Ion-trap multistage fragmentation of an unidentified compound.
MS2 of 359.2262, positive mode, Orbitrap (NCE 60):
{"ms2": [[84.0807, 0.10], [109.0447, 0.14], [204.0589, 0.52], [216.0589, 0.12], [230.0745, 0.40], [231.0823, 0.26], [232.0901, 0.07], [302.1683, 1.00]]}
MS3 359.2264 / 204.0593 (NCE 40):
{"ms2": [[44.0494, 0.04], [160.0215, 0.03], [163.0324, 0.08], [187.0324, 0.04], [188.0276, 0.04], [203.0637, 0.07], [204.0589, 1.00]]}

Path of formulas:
C20H31N4S+, minus C10H21N gives C10H10N3S+
{"adduct": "[M+H]+", "formula": "C20H30N4S", "smiles": "c1(N2CCN(C)CC2)ncnc2sc3c(c12)CC(C(C)(C)CC)CC3"}
